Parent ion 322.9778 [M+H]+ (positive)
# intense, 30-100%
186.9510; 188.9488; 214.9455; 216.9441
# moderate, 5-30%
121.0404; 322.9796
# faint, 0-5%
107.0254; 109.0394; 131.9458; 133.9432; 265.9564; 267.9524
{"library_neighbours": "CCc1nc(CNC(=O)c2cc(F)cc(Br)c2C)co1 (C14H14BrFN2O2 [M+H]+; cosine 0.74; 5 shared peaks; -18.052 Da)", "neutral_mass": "321.9702", "formula": "C11H7BrN4O3", "fragments": "186.9510 C5H4BrN2O+, 121.0404 C6H5N2O+, 107.0254 C5H3N2O+", "smiles": "c1coc(-c2noc(Cn3cncc(Br)c3=O)n2)c1", "name": "5-bromo-3-{[3-(furan-2-yl)-1,2,4-oxadiazol-5-yl]methyl}-3,4-dihydropyrimidin-4-one", "instrument": "Bruker timsTOF Pro 2", "collision_energy": "20 eV", "ccs": "167.0"}
